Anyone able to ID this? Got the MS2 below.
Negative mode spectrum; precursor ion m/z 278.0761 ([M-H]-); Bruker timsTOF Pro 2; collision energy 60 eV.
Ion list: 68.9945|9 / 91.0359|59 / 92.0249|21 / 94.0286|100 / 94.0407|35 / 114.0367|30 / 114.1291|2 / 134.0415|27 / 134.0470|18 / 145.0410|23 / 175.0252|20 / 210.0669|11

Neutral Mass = 279.0831
Precursor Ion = C10H11F3N3O3-
Fragments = 145.0410 C8H5N2O-; 94.0407 C4H4N3-; 94.0286 C5H4NO-; 92.0249 C4H2N3-; 91.0359 C4H5F2-
Formula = C10H12F3N3O3
Rdbe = 5
Groups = carboxylic acid, amide, pyrazole, trifluoromethyl
Smiles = C(F)(F)(F)C(C)CC(=O)Nc1ccn(CC(=O)O)n1
